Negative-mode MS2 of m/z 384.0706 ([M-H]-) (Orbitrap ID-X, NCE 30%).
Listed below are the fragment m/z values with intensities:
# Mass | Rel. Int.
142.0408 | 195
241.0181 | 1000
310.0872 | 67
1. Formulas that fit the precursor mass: C16H15N7OS2 (-0.2 ppm), C23H13ClFN3 (-0.8 ppm), C14H24ClNO5S2 (-1.5 ppm), C10H22F2NO8PS (+1.8 ppm), C9H17F5N5O2PS (+4.7 ppm); 83 CHNOPSFCl formulas within 5 ppm
2. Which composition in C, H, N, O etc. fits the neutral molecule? C16H15N7OS2
3. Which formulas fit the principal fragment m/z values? 241.0181 C11H5N4OS-
4. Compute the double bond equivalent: 13
5. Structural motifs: amide; thioether; benzene ring; indole
6. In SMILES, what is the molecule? CC(C)c1nnc(NC(=O)CSc2nnc3c(n2)[nH]c2ccccc23)s1
